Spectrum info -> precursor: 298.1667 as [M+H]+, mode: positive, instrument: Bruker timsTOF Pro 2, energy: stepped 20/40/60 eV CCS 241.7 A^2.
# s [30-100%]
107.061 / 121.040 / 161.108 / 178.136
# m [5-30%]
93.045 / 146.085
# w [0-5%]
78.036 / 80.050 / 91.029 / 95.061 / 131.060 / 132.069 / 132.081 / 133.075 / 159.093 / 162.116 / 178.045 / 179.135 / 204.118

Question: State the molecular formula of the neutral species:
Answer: C16H19N5O
Question: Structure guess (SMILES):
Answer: N(C(=O)NC1CCN(c2ccccn2)CC1)c1cccnc1
